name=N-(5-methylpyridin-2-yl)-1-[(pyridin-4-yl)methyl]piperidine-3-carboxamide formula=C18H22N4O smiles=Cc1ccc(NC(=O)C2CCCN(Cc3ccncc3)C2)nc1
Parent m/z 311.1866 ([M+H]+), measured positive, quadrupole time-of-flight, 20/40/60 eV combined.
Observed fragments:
"Ion m/z","height","annotation"
"92.0495","0.59","C6H6N+"
"93.0569","0.10","C6H7N+"
"94.0658","0.08","C6H8N+"
"105.0444","0.04","C6H5N2+"
"108.0688","0.05","C6H8N2+"
"108.0795","0.05","C7H10N+"
"109.0759","0.48","C6H9N2+"
"121.0759","0.14","C7H9N2+"
"135.0543","0.07","C7H7N2O+"
"135.0892","0.09",""
"147.0930","0.06","C9H11N2+"
"163.0762","0.04",""
"173.1063","0.05","C11H13N2+"
"175.0878","0.10","C10H11N2O+"
"175.1230","0.64","C11H15N2+"
"185.1109","0.05",""
"191.1061","0.05","C10H13N3O+"
"191.1211","0.05",""
"203.1185","0.77","C12H15N2O+"
"311.1872","1.00","C18H23N4O+"
CCS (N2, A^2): 173.4
